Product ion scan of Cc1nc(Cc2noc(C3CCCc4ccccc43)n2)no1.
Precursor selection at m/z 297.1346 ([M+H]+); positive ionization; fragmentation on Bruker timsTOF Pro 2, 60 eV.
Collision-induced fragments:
[91.054,100] "C7H7+"
[103.054,3] "C8H7+"
[115.055,15] "C9H7+"
[116.062,24] "C9H8+"
[127.055,2]
[128.062,6]
[129.070,14] "C10H9+"
[131.086,44] "C10H11+"
Ion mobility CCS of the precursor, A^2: 165.0
